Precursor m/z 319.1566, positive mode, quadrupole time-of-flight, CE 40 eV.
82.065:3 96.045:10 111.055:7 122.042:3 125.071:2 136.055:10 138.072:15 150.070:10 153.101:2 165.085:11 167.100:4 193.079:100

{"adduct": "[M+H]+", "candidate_formulas": "C16H19FN4O2 (+0.4 ppm), C9H19FN10S (-1.8 ppm), C18H23ClN2O (-1.8 ppm), C19H18N4O (+4.0 ppm), C8H20F2N6O5 (+9.4 ppm); 38 CHNOPSFCl formulas within 10 ppm", "formula": "C16H19FN4O2", "fragments": "193.079 C10H10FN2O+; 165.085 C9H10FN2+; 138.072 C8H9FN+", "smiles": "O=C(NC1C2CNCC21)N1CCN(c2cccc(F)c2)C(=O)C1"}
